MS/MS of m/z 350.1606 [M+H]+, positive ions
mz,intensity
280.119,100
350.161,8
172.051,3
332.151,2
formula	C19H19N5O2
precursor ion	C19H20N5O2+
fragments	280.119 C15H14N5O+
groups	amide, benzene ring
smiles	CC(C)C(=O)Nc1cccc(NC(=O)c2cccc(-c3ncn[nH]3)c2)c1
instrument	Orbitrap ID-X
collision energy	NCE 20%
